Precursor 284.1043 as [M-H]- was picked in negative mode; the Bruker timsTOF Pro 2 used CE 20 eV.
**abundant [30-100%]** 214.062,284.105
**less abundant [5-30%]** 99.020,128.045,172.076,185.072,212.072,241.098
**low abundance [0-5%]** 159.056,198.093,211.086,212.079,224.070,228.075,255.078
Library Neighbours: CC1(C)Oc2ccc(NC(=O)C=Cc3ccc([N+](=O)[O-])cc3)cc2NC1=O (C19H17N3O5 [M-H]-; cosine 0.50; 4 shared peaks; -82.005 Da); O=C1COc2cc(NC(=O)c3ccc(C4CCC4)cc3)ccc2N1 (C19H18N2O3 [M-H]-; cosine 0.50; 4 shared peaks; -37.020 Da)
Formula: C15H15N3O3
Neutral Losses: CHNO (isocyanic acid) to 241.098
Groups: amide, urea, benzene ring, furan
Name: N-[(furan-2-yl)(phenyl)methyl]-2-oxoimidazolidine-4-carboxamide
Smiles: O=C1NCC(C(=O)NC(c2ccccc2)c2ccco2)N1
